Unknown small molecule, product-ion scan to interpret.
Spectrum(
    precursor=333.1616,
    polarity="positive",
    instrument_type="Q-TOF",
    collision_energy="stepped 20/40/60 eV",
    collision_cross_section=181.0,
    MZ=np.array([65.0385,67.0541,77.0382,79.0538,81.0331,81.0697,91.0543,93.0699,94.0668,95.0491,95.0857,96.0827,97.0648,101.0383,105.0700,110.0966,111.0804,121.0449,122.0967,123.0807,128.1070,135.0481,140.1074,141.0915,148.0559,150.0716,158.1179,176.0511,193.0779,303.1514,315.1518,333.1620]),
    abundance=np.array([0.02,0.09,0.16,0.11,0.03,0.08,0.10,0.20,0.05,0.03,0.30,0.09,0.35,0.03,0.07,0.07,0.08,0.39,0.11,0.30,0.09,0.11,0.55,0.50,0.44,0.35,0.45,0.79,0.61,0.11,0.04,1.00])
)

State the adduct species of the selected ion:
[M+H]+
Formula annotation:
C18H21FN2O3
Q: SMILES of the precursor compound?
Cc1ccc(F)c2[nH]c(C(=O)NC3CCOC34CCOCC4)cc12
